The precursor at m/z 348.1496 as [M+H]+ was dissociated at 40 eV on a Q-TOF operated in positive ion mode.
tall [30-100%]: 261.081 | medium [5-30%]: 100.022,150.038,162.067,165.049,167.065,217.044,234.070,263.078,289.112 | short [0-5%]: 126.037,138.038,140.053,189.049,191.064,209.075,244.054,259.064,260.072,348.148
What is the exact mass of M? 347.1416
Precursor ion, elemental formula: C16H22N5O2S+
Major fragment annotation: 261.081 C12H13N4OS+, 162.067 C8H8N3O+, 100.022 C4H6NS+
Which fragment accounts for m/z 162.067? C8H8N3O+
The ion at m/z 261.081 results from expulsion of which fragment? C4H9NO
What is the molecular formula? C16H21N5O2S
RDBE: 9
Which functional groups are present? amide, aniline nitrogen, pyrrolidine, thiazole, pyrimidine
Resolved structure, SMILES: CCOc1cc(N2CCC(NC(C)=O)(c3nc(C)cs3)C2)ncn1
Title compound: N-[1-(6-ethoxypyrimidin-4-yl)-3-(4-methyl-1,3-thiazol-2-yl)pyrrolidin-3-yl]acetamide
